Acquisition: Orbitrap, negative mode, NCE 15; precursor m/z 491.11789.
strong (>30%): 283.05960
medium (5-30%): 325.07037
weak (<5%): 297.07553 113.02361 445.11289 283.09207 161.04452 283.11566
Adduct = [M+HCOO]-
Candidate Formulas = C20H24F2O7S (-3.1 ppm), C20H20F5N2O2P (+3.2 ppm), C22H22O10 (-3.6 ppm); 156 CHNOPSFCl formulas within 5 ppm
Formula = C22H22O10
Rdbe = 12
Class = Anthracenes
Name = Rheochrysin
Smiles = COc1cc(OC2OC(CO)C(O)C(O)C2O)c2c(c1)C(=O)c1cc(C)cc(O)c1C2=O
